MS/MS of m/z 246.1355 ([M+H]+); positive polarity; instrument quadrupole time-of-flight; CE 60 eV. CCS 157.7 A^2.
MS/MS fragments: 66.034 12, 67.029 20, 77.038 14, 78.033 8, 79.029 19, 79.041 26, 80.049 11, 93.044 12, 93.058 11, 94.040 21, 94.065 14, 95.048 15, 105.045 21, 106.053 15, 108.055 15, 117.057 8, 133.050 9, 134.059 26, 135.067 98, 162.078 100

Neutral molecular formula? C12H15N5O. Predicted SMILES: Cc1nc2ccc(N3CC(O)C4(CC4)C3)nn2n1.
